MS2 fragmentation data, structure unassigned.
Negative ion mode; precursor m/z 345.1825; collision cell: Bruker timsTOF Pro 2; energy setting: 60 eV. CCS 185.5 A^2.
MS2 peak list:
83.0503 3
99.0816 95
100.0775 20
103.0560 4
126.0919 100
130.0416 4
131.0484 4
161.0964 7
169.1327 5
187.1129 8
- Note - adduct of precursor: [M-H]-
- Which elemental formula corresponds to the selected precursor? C19H25N2O4-
- Lost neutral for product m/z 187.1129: C6H10N2O3
- Proposed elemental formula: C19H26N2O4
- Structure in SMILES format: CC(C)(C)C(=O)N1CCN(C(=O)CCc2ccc(C(=O)O)cc2)CC1
